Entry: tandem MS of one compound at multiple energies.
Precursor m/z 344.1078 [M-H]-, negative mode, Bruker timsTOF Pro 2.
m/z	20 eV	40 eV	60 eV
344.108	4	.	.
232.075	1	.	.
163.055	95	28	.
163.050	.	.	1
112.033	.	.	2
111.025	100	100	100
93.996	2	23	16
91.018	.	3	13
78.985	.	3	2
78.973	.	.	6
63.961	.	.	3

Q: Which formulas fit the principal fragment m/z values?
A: 163.055 C5H11N2O2S-; 111.025 C6H4FO-; 93.996 CH4NO2S-; 91.018 C6H3O-
Q: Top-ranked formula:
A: C14H20FN3O4S
Q: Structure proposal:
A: CS(=O)(=O)N1CCN(C(=O)NCCOc2ccc(F)cc2)CC1
